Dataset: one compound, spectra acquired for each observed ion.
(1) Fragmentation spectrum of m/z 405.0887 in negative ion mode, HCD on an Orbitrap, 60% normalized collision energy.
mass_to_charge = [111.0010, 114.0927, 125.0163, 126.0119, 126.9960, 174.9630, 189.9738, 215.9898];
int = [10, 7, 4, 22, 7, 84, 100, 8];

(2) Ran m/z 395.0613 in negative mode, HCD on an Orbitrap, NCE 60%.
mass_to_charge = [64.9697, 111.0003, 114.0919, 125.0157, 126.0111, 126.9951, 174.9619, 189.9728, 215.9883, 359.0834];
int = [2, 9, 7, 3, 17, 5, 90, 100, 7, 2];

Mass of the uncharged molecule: 360.0905 from 405.0887 as [M+HCOO]-; 360.0919 from 395.0613 as [M+Cl]-.
1. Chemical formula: C15H21ClN2O4S
2. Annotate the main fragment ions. from the [M+HCOO]- precursor, 215.9898 C8H7ClNO2S-; 189.9738 C6H5ClNO2S-; 174.9630 C6H4ClO2S-; 114.0927 C6H12NO-; 111.0010 C6H4Cl-
3. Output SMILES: CC(NS(=O)(=O)c1ccc(Cl)cc1)C(=O)NCC1(O)CCCC1
